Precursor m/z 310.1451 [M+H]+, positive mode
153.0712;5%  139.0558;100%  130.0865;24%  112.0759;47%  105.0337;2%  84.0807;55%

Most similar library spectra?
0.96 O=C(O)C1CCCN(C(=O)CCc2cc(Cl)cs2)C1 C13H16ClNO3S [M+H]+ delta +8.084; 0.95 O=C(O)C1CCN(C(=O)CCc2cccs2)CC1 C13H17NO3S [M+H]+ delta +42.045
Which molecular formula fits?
C16H20FNO4
The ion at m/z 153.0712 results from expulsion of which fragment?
C7H11NO3
Total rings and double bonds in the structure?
7
Structure, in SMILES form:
Fc1cc(CCC(=O)N2CCCC(C(=O)O)C2)ccc1OC
MS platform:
Bruker timsTOF Pro 2
Energy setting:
40 eV
Collision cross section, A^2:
170.4
